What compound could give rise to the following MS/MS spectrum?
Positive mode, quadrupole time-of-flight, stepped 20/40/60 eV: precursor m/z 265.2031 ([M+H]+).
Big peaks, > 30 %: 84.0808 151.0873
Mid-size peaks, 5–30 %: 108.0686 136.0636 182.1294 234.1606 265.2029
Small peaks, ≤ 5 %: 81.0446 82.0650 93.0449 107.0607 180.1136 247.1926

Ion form [M+H]+; neutral M computed as 265.2031 - 1.0073 = 264.1958.
Of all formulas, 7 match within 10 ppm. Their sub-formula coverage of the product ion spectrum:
C11H25FN4O2 -1.3 ppm, 19%
C14H24N4O +3.1 ppm, 100%
C12H29N2O2P -3.2 ppm, 19%
C7H21FN10 +8.9 ppm, 25%
C11H28N4OS -9.7 ppm, 19%
Alternative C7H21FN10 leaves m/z 151.0873 unexplained; C14H24N4O annotates it as C8H11N2O+.
Since C14H24N4O explains more fragment intensity than any rival, it was chosen (+3.1 ppm, RDBE 5).
Interpretation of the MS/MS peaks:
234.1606 C13H20N3O+, loss of methylamine (CH5N)
182.1294 C9H16N3O+, loss of C5H9N
151.0873 C8H11N2O+, loss of C6H14N2
136.0636 C7H8N2O+, loss of C7H17N2
108.0686 C6H8N2+, loss of C8H17N2O
84.0808 C5H10N+, loss of C9H15N3O; tetrahydropyridinium (piperidine type)
Fragment-to-structure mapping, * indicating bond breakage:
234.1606 *C1CCCN(C(=O)c2cc(C(C)C)n(C)n2)C1
151.0873 *C(=O)c1cc(C(C)C)n(C)n1
The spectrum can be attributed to N-methyl-1-[1-methyl-5-(propan-2-yl)-1H-pyrazole-3-carbonyl]piperidin-3-amine, C14H24N4O, c1(C(C)C)cc(C(=O)N2CCCC(NC)C2)nn1C.
Because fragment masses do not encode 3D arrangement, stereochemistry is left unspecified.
